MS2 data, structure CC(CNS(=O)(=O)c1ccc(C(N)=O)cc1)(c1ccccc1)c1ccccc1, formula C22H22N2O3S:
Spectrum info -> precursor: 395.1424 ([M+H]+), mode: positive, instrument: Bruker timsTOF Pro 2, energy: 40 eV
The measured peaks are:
above 30% of base peak at m/z 91.055 117.070.
5-30% at m/z 115.055 120.044 167.086 184.005 195.117.
below 5% at m/z 132.084 133.089 184.009 201.031.
Collision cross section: 198.0
